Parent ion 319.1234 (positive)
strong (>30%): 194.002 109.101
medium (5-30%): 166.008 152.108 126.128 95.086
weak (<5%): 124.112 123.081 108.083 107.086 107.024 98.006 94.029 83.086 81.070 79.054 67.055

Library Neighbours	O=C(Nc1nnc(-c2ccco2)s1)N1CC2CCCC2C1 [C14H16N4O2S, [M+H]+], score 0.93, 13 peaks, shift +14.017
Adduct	[M+H]+
Formula	C15H18N4O2S
Precursor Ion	C15H19N4O2S+
Groups	urea, pyrrolidine, furan
Name	N-[5-(furan-2-yl)-1,3,4-thiadiazol-2-yl]-octahydro-1H-isoindole-2-carboxamide
Smiles	C1CCCC2CN(C(=O)Nc3nnc(-c4ccco4)s3)CC12
Instrument	Bruker timsTOF Pro 2
Collision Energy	40 eV
Ccs	176.8
